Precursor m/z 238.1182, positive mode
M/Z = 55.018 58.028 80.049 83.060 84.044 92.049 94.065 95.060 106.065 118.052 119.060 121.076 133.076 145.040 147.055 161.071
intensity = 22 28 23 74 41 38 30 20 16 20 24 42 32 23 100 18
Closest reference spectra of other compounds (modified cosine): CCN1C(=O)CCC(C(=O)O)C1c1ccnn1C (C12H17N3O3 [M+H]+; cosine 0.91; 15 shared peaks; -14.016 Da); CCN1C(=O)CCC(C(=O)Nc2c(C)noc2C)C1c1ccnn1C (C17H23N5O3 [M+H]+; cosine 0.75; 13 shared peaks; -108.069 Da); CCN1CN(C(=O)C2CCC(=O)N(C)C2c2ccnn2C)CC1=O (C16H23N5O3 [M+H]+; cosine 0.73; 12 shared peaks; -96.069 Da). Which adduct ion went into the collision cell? [M+H]+. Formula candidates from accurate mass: C9H17F2N3S (-0.8 ppm), C11H15N3O3 (-1.8 ppm), C6H16ClN7O (+1.8 ppm). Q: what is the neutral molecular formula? C11H15N3O3. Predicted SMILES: CN1C(=O)CCC(C(=O)O)C1c1ccnn1C. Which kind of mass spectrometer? Orbitrap ID-X. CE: NCE 60%.
